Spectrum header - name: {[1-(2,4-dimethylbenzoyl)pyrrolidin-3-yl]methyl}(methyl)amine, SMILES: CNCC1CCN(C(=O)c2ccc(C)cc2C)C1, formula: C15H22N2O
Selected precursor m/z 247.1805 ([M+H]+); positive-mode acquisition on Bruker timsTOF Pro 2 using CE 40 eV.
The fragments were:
> 30 % at m/z 105.0703 133.0652.
5–30 % at m/z 77.0392 79.0546 103.0547.
Ion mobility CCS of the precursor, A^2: 159.9
